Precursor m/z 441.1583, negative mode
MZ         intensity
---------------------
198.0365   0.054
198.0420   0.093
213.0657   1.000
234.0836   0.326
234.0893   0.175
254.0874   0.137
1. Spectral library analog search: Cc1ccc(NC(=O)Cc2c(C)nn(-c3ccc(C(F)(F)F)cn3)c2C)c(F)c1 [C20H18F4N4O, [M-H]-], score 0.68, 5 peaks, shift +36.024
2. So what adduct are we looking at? [M-H]-
3. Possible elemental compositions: C20H25F3N4O2S (+1.2 ppm), C22H32ClO5P (-4.6 ppm), C20H37Cl2O2PS (+6.1 ppm), C26H23FN4S (+6.4 ppm); 227 CHNOPSFCl formulas within 10 ppm
4. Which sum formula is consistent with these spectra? C20H25F3N4O2S
5. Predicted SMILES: CSC1(CNC(=O)Cc2c(C)nn(-c3ccc(C(F)(F)F)cn3)c2C)CCOCC1
6. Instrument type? Bruker timsTOF Pro 2
7. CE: 40 eV
8. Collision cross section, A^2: 206.3
